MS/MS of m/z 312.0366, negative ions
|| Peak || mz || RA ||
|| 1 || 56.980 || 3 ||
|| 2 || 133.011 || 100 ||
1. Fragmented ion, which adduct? [M-H]-
2. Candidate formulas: C13H15NO4S2 (-1.2 ppm), C8H7F4N5O4 (+1.5 ppm), C12H11NO9 (+1.6 ppm); 29 CHNOPSFCl formulas within 5 ppm
3. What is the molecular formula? C13H15NO4S2
4. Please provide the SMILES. CCCN(CC(=O)O)S(=O)(=O)c1csc2ccccc12
5. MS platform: Orbitrap ID-X
6. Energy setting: NCE 60%
